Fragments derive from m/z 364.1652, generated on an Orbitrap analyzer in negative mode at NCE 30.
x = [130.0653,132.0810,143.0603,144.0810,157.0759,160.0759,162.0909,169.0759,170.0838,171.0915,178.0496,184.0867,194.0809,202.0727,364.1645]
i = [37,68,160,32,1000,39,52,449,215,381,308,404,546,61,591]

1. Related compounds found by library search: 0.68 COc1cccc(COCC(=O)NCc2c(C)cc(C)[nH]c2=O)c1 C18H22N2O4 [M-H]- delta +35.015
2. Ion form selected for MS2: [M-H]-
3. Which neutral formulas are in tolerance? C16H24ClN7O (-1.7 ppm), C18H27ClF3NO (-2.3 ppm), C21H23N3O3 (-4.0 ppm); 29 CHNOPSFCl formulas within 5 ppm
4. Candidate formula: C21H23N3O3
5. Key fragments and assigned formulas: 194.0809 C10H12NO3-; 169.0759 C11H9N2-; 157.0759 C10H9N2-
6. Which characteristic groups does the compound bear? ester, methoxy, secondary amine, benzene ring, imidazole
7. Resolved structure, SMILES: c1ccccc1-c1cnc(C(C)NCc2ccc(OC)c(C(=O)OC)c2)[nH]1
